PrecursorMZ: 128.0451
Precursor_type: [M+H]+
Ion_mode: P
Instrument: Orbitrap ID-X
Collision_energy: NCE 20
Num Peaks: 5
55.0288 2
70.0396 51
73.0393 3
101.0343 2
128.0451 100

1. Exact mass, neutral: 127.0382
2. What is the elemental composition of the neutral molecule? C4H5N3O2
3. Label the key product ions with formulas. 70.0396 C2H4N3+
4. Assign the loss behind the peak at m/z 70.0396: C2H2O2
5. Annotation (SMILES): O=C(O)Cn1cncn1
6. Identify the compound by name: Azole-TP 1,2,4 triazole acetic acid
